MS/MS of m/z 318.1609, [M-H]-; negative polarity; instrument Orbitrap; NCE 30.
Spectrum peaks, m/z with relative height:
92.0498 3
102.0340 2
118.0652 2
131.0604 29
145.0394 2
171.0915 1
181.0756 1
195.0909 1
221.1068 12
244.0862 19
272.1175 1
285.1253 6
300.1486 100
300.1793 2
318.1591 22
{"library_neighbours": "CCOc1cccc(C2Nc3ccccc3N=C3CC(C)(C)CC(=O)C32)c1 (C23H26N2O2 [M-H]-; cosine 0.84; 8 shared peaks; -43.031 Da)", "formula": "C20H21N3O", "precursor_ion": "C20H20N3O-", "smiles": "CC1(C)CC(=O)C2=C(C1)Nc1ccccc1NC2c1ccccn1"}
